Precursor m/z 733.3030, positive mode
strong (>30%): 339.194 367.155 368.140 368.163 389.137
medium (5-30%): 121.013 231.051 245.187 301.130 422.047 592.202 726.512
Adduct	[2M+H]+
Formula	C20H19FN4O2
Smiles	COc1ccccc1N1CCC(Nc2cnn(-c3ccccc3F)c2)C1=O
Instrument	Bruker timsTOF Pro 2
Collision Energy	20/40/60 eV combined
Ccs	249.4
